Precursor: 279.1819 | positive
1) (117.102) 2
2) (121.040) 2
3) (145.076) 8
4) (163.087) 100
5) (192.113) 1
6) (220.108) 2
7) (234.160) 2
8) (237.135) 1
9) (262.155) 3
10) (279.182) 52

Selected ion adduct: [M+H]+. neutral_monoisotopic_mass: 278.1743. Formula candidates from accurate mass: C14H22N4O2 (+1.2 ppm), C11H23FN4O3 (-2.9 ppm), C9H23ClN8 (+4.3 ppm); 7 CHNOPSFCl formulas within 10 ppm. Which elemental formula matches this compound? C14H22N4O2. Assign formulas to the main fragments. 163.087 C9H11N2O+, 145.076 C9H9N2+. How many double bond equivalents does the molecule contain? 6. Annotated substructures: amide; pyridine. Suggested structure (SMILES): CC(C)Nc1ncccc1C(=O)N(CC(N)=O)C(C)C. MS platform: Bruker timsTOF Pro 2. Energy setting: 20 eV. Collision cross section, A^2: 163.6.
